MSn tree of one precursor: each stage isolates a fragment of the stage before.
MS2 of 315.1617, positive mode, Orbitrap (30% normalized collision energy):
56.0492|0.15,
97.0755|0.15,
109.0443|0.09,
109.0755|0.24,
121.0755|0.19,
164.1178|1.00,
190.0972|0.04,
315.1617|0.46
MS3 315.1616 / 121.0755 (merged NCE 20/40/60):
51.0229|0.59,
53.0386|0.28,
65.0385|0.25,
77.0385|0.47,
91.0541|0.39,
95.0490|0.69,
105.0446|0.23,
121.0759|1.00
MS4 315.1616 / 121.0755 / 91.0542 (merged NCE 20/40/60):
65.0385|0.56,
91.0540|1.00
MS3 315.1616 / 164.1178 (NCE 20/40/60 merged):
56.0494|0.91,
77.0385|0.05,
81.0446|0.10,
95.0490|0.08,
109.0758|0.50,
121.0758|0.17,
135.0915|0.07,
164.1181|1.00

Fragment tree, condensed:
C17H20FN4O+, minus C10H11FN2O gives C7H9N2+, minus H2N2 gives C7H7+
C17H20FN4O+, minus C8H6FNO gives C9H14N3+
1. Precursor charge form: [M+H]+
2. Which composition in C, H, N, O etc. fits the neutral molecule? C17H19FN4O
3. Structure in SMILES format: O=C(NCc1ccc(F)cc1)N1CCn2nc(C3CC3)cc2C1
